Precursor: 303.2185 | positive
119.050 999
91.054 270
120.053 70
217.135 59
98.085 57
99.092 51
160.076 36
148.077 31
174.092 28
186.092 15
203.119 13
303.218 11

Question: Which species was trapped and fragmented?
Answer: [M+H]+
Question: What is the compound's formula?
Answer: C17H26N4O
Question: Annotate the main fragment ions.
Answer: 217.135 C13H17N2O+, 119.050 C8H7O+, 91.054 C7H7+
Question: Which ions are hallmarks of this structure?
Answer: 91.054 = benzyl/tropylium
Question: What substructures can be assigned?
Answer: amide, primary amine, tertiary amine, benzene ring, piperazine, pyrrolidine
Question: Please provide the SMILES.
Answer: C1CC(N)CN1C(=O)c1cccc(CN2CCN(C)CC2)c1
Question: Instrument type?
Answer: Bruker timsTOF Pro 2
Question: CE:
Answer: 40 eV
Question: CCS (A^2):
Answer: 175.2
